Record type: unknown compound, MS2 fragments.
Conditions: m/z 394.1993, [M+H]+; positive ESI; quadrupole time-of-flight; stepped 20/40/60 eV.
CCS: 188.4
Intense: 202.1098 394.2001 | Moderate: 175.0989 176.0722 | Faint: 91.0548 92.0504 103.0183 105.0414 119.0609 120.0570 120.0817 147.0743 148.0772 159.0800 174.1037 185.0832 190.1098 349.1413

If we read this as [M+H]+, the neutral should be 394.1993 - 1.0073 = 393.1920 Da.
Formula: C20H23N7O2, +1.8 ppm, RDBE 13 (one of 75 candidates at 10 ppm).
Observed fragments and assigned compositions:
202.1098 C10H12N5+, loss of C10H12N2O2
190.1098 C9H12N5+, loss of C11H12N2O2
176.0722 C10H10NO2+, loss of C10H14N6
175.0989 C9H11N4+, loss of C11H13N3O2
120.0817 C8H10N+, loss of C12H14N6O2
Product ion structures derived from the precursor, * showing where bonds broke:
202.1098 *Cc1c[nH]nc1C(C*)c1nnc(CC)[nH]1
176.0722 *C(=O)c1ccc(C(=O)N(C)C)cc1
The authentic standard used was 4-[7-(5-ethyl-4H-1,2,4-triazol-3-yl)-2H,4H,5H,6H,7H-pyrazolo[4,3-c]pyridine-5-carbonyl]-N,N-dimethylbenzamide, C20H23N7O2, SMILES CCc1nnc(C2CN(C(=O)c3ccc(C(=O)N(C)C)cc3)Cc3c[nH]nc32)[nH]1.
